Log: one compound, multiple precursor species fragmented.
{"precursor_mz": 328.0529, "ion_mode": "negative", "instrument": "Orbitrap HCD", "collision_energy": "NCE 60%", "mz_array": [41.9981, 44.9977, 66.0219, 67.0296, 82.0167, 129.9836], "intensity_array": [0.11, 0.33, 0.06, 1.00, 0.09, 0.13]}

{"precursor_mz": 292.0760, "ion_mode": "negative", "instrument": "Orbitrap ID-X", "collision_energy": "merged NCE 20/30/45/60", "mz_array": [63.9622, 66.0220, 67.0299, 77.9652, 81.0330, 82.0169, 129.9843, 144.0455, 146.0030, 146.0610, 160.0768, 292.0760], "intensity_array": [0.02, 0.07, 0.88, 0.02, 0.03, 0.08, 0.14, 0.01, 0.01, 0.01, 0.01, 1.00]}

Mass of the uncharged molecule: 293.0835 from 328.0529 as [M+Cl]-; 293.0833 from 292.0760 as [M-H]-.
Formula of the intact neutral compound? C13H15N3O3S
Dominant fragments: from the [M-H]- precursor, 129.9843 C3H2N2O2S-, 67.0299 C3H3N2-, 66.0220 C3H2N2-
Structural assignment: C1(NS(=O)(=O)c2cn[nH]c2)CCc2c(OC)cccc21
